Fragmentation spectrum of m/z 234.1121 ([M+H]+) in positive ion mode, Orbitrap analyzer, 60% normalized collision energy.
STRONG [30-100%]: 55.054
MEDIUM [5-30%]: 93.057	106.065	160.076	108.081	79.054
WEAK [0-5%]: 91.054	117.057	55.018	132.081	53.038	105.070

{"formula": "C13H15NO3", "groups": "carboxylic acid; amide; benzene ring", "smiles": "C1CC(C(=O)Nc2ccc(C)c(C(=O)O)c2)C1"}
